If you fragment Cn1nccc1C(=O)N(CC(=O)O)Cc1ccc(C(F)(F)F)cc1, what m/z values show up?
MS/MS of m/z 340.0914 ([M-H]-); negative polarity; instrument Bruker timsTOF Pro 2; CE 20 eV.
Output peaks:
159.043 = 100
340.093 = 83
296.103 = 50
281.079 = 45
214.049 = 30
278.091 = 19
123.057 = 8
186.054 = 6
132.057 = 5
251.081 = 4
196.038 = 4
81.046 = 3
124.052 = 2
170.023 = 2
145.027 = 2
